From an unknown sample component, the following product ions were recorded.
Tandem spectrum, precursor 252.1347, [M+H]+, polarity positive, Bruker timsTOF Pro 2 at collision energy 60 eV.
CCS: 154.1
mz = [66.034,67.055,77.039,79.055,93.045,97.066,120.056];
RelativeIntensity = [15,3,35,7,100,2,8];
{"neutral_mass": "251.1270", "precursor_ion": "C12H18N3O3+", "fragments": "120.056 C6H6N3+, 93.045 C5H5N2+, 79.055 C6H7+, 77.039 C6H5+, 66.034 C4H4N+", "formula": "C12H17N3O3", "rdbe": "6", "groups": "amide, alcohol", "smiles": "Cc1nccnc1C(=O)NC1(CCO)CCOC1", "name": "N-[3-(2-hydroxyethyl)oxolan-3-yl]-3-methylpyrazine-2-carboxamide"}
